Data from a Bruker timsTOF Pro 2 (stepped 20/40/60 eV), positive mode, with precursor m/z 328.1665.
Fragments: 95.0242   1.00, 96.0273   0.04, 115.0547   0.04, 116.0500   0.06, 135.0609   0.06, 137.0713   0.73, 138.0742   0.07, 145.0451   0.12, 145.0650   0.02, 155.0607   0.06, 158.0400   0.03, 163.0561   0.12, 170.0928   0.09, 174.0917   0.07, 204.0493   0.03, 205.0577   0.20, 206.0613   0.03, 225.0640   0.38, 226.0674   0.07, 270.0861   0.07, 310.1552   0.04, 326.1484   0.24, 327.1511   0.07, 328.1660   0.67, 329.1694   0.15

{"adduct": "[M+H]+", "formula": "C18H21N3O3", "smiles": "c1ccccc1C1CN(C(=O)c2ccn(C(C)C)n2)CC1C(=O)O"}
